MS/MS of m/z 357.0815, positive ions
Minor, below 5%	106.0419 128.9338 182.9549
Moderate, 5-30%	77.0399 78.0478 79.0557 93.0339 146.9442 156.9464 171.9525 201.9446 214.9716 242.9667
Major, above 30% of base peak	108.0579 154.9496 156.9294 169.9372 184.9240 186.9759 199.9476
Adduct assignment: [M+H]+
Monoisotopic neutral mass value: 356.0736
Molecular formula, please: C15H21BrN2O3
For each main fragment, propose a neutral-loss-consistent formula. 199.9476 C7H5BrO2+; 186.9759 C7H8BrO+; 169.9372 C6H3BrO+; 154.9496 C6H4Br+; 108.0579 C7H8O+
What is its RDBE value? 6
Identify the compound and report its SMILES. CNC1CCN(C(=O)c2cc(OC)c(Br)c(OC)c2)CC1
What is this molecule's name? 1-(4-bromo-3,5-dimethoxybenzoyl)-N-methylpiperidin-4-amine
Instrument: Bruker timsTOF Pro 2
Which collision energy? 60 eV
Collision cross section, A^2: 180.5
